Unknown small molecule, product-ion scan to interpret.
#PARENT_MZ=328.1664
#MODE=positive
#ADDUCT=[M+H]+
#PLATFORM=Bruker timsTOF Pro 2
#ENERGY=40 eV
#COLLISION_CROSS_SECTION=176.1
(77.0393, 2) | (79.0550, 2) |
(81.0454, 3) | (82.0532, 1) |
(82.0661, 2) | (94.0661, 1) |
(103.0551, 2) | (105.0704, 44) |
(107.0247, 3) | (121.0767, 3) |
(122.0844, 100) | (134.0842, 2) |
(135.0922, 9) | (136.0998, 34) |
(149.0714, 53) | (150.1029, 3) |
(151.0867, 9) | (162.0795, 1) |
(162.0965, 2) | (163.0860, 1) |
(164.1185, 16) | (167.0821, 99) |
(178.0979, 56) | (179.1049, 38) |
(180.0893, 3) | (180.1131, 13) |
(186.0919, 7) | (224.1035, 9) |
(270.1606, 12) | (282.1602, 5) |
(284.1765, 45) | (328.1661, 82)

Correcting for [M+H]+, the parent compound comes out at 328.1664 - 1.0073 = 327.1591 Da.
Only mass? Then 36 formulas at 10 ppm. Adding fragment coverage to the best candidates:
C15H22FN3O4 -1.0 ppm, 98%
C18H21N3O3 +2.5 ppm, 100%
C12H22N7O2P +5.7 ppm, 100%
C11H18FN9O2 +7.3 ppm, 100%
Coverage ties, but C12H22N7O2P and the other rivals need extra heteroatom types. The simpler C18H21N3O3 is right (+2.5 ppm; RDBE 10).
Proposed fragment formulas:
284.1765 C17H22N3O+, loss of carbon dioxide (CO2)
180.1131 C9H14N3O+, loss of C9H8O2
178.0979 C9H12N3O+, loss of C9H10O2
164.1185 C9H14N3+, loss of C9H8O3
149.0714 C8H9N2O+, loss of C10H13NO2
122.0844 C7H10N2+, loss of C11H12NO3
105.0704 C8H9+, loss of C10H13N3O3
Substructure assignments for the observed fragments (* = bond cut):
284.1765 *CN(CCc1ccccc1)C(=O)c1cnc2n1CCCC2
149.0714 *C(=O)c1cnc2n1CCCC2
122.0844 *c1cnc2n1CCCC2
105.0704 *CCc1ccccc1
Result: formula C18H21N3O3, SMILES O=C(O)CN(CCc1ccccc1)C(=O)c1cnc2n1CCCC2
